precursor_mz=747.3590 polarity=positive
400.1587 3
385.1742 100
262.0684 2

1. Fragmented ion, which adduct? [2M+Na]+
2. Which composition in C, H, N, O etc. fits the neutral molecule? C19H26N2O5
3. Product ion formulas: 385.1742 C19H26N2NaO5+
4. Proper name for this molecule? ethyl 1-{2-[(2-ethoxyphenyl)formamido]acetyl}piperidine-4-carboxylate
5. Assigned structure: CCOC(=O)C1CCN(C(=O)CNC(=O)c2ccccc2OCC)CC1
6. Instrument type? Bruker timsTOF Pro 2
7. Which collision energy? stepped 20/40/60 eV
8. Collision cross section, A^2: 268.5
